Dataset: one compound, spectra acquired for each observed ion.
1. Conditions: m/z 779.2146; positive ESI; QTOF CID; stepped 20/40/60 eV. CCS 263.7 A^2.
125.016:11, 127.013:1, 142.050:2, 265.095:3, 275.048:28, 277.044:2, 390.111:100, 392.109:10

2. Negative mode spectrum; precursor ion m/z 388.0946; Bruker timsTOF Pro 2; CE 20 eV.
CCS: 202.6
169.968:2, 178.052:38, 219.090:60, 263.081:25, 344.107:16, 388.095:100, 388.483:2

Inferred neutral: 389.1037 from 779.2146 as [2M+H]+; 389.1019 from 388.0946 as [M-H]-
FORMULA	C20H20ClNO5
FRAGMENTS	from the [2M+H]+ precursor, 390.111 C20H21ClNO5+, 275.048 C15H12ClO3+, 125.016 C7H6Cl+
SMILES	COc1cc(C(=O)N2CCC(C(=O)O)C2)ccc1OCc1ccc(Cl)cc1
